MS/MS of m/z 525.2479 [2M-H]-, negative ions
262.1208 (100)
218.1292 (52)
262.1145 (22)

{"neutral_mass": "263.1270", "formula": "C13H17N3O3", "rdbe": "7", "smiles": "Cc1cc(C(=O)N2CCCCC2CC(=O)O)cnn1", "name": "2-[1-(6-methylpyridazine-4-carbonyl)piperidin-2-yl]acetic acid", "instrument": "Bruker timsTOF Pro 2", "collision_energy": "20 eV", "ccs": "228.9"}
